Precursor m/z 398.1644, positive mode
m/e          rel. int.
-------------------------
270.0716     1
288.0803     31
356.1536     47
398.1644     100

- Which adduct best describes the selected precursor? [M+H]+
- Assigned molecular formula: C20H23N5O2S
- Which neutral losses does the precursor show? C2H2O (ketene) to 356.1536
- Can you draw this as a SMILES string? CC(=O)N1CCN(C(=O)c2cc(C(C)C)n(-c3nc4ccccc4s3)n2)CC1
- Which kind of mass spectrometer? Orbitrap ID-X
- Which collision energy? 20% (normalized)
